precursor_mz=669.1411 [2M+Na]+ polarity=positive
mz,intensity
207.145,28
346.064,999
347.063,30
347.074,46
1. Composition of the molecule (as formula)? C11H15F2N3O4S
2. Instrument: Bruker timsTOF Pro 2
3. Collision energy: 20 eV
4. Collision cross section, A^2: 247.2
